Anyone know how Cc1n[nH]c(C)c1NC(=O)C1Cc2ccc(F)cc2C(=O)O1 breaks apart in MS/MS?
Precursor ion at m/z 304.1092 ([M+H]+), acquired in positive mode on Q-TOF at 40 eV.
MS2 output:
│ Mass │ Abund │ Ion │
│ 69.0449 │ 2 │  │
│ 95.0606 │ 17 │ C5H7N2+ │
│ 101.0385 │ 10 │ C8H5+ │
│ 109.0450 │ 15 │ C7H6F+ │
│ 110.0716 │ 77 │ C5H8N3+ │
│ 112.0870 │ 6 │ C5H10N3+ │
│ 121.0450 │ 30 │ C8H6F+ │
│ 137.0401 │ 36 │ C8H6FO+ │
│ 138.0665 │ 30 │ C6H8N3O+ │
│ 147.0247 │ 2 │ C9H4FO+ │
│ 149.0402 │ 100 │ C9H6FO+ │
│ 151.0195 │ 26 │ C8H4FO2+ │
│ 175.0194 │ 11 │ C10H4FO2+ │
│ 242.1084 │ 2 │ C14H13FN3+ │
│ 244.0882 │ 6 │ C13H11FN3O+ │
│ 258.1045 │ 2 │ C14H13FN3O+ │
Ion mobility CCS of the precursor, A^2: 174.7
